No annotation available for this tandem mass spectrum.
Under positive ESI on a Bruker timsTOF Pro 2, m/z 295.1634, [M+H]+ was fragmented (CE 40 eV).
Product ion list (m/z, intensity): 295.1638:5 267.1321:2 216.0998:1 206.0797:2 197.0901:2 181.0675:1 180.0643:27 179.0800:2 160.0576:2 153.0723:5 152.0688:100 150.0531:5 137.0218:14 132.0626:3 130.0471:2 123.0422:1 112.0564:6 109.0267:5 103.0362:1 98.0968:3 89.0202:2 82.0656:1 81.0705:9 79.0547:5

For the [M+H]+ case the neutral comes to 295.1634 - 1.0073 = 294.1561 Da.
10 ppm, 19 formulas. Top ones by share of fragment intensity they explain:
C13H21F3N2O2 +2.1 ppm, 99%
C9H23N6O3P -2.7 ppm, 84%
C11H18N8O2 +2.9 ppm, 93%
C11H26N4OS2 +4.5 ppm, 86%
C13H24F2N2OS -5.5 ppm, 85%
Best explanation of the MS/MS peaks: C13H21F3N2O2 (+2.1 ppm, RDBE 3).
Breaking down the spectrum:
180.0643 C7H9F3NO+, loss of C6H13NO
152.0688 C6H9F3N+, loss of C7H13NO2
150.0531 C6H7F3N+, loss of C7H15NO2
137.0218 C5H4F3O+, loss of C8H18N2O
132.0626 C6H8F2N+, loss of C7H14FNO2
109.0267 C4H4F3+, loss of C9H18N2O2
81.0705 C6H9+, loss of C7H13F3N2O2
79.0547 C6H7+, loss of C7H15F3N2O2
Product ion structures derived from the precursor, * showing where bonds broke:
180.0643 *C(=O)C1CN(C)CC1C(F)(F)F
152.0688 *C1CN(C)CC1C(F)(F)F
150.0531 *C1CN(C)CC1C(F)(F)F
81.0705 *CC1(C*)CCC1
Output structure C(NC(=O)C1CN(C)CC1C(F)(F)F)C1(CO)CCC1, formula C13H21F3N2O2.
